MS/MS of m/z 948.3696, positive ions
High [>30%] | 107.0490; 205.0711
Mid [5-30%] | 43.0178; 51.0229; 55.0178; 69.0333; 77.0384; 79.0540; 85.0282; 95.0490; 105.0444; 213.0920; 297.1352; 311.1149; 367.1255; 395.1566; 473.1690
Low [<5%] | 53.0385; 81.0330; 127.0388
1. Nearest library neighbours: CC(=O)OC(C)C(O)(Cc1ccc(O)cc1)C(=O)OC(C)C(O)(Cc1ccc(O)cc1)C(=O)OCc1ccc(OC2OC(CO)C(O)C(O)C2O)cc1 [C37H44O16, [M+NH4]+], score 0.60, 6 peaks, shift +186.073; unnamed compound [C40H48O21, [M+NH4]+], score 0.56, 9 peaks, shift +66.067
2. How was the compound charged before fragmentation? [M+NH4]+
3. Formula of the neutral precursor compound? C42H58O23
4. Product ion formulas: 205.0711 C8H13O6+; 107.0490 C7H7O+; 85.0282 C4H5O2+; 77.0384 C6H5+; 51.0229 C4H3+
5. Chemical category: Organooxygen compounds
6. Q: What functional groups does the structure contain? ester, alcohol, glycoside, benzene ring
7. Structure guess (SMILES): CC(=O)OCC1OC(OC(CC(=O)OCc2ccc(OC3OC(CO)C(O)C(O)C3O)cc2)(CC(C)C)C(=O)OCc2ccc(OC3OC(CO)C(O)C(O)C3O)cc2)C(O)C(O)C1O
8. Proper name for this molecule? Gymnoside III
9. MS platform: Orbitrap ID-X, MSn scans merged into one pseudo-MS2
10. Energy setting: stepped or merged NCE 15/20/40/60
